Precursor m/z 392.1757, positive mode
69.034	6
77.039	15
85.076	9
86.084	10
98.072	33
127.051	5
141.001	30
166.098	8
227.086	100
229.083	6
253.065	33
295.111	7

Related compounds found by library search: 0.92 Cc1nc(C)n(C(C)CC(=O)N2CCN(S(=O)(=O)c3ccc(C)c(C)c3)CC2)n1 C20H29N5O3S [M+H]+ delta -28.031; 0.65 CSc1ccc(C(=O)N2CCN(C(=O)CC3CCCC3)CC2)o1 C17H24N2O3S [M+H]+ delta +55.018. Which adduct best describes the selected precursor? [M+H]+. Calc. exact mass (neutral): 391.1678. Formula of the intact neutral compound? C18H25N5O3S. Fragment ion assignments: 253.065 C11H13N2O3S+, 141.001 C6H5O2S+, 98.072 C4H8N3+, 86.084 C4H10N2+, 77.039 C6H5+. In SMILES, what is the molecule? C(=O)(CC(C)n1nc(C)nc1C)N1CCN(S(=O)(=O)c2ccccc2)CC1. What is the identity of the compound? 1-[4-(benzenesulfonyl)piperazin-1-yl]-3-(3,5-dimethyl-1H-1,2,4-triazol-1-yl)butan-1-one. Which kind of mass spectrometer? Bruker timsTOF Pro 2. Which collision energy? 40 eV. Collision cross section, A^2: 182.2.
